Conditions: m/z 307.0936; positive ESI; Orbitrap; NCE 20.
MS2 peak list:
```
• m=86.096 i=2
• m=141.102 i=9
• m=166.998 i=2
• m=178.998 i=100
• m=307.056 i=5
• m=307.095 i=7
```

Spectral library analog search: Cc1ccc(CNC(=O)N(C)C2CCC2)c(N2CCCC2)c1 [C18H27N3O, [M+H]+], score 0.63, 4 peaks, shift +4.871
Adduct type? [M+H]+
If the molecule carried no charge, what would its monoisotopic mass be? 306.0861
Top-ranked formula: C15H18N2OS2
The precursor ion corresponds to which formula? C15H19N2OS2+
SMILES: O=C(NCc1cc(-c2ccsc2)cs1)NC1CCCC1
